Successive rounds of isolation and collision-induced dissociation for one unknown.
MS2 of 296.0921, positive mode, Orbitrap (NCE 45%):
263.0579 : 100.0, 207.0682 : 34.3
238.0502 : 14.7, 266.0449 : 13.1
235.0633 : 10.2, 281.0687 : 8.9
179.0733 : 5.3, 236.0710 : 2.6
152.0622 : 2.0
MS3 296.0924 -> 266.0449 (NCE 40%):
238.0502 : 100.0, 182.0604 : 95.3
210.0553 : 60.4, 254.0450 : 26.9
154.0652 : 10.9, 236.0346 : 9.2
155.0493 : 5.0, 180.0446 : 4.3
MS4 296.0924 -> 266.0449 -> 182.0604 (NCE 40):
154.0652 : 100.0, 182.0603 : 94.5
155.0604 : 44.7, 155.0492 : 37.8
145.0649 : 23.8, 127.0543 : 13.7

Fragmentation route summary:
C17H14NO4+ -(C2H6)-> C15H8NO4+
1. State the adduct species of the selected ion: [M+H]+
2. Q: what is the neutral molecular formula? C17H13NO4
3. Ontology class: Alkaloids and derivatives > Aristolactams
4. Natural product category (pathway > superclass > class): Alkaloids / Tyrosine alkaloids
5. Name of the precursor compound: Piperolactam D
6. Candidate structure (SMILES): COc1c(OC)c(O)c2c3c(cc4ccccc42)NC(=O)c13
7. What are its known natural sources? Piper kadsura, Piper caninum, Piper bantamense and 2 more
